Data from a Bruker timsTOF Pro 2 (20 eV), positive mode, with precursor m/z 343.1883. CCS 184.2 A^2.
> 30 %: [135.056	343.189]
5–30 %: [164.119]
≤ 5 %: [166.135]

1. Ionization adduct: [M+H]+
2. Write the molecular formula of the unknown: C17H22N6O2
3. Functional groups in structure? amide, lactam, pyridine, pyrazole
4. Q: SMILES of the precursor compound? N(C)c1ccc(C(=O)NC2CCCN(c3ccnn3CC)C2=O)cn1
